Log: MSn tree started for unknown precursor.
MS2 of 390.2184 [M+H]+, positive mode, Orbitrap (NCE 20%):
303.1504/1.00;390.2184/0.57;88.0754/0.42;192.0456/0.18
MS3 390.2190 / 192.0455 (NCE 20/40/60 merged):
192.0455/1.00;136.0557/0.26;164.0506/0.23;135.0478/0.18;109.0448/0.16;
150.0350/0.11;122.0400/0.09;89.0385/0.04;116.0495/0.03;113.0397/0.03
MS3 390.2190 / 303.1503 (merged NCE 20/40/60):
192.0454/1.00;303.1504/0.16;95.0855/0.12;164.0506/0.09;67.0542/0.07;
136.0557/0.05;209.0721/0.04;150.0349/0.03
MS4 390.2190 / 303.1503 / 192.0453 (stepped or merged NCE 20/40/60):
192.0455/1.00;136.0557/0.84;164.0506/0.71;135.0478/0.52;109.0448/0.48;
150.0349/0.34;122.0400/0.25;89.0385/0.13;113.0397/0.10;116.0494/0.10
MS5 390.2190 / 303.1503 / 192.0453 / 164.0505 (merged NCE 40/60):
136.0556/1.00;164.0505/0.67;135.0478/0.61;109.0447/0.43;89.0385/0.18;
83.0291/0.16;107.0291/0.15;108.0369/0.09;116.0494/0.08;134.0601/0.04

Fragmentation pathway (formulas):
C21H29FN3O3+, minus C11H22N2O gives C10H7FNO2+
C21H29FN3O3+, minus C4H9NO gives C17H20FN2O2+, minus C7H13N gives C10H7FNO2+, minus CO gives C9H7FNO+
What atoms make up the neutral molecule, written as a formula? C21H28FN3O3. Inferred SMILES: O=C1CCc2cc(C(=O)NCC3(N4CCOCC4)CCCCC3)c(F)cc2N1.
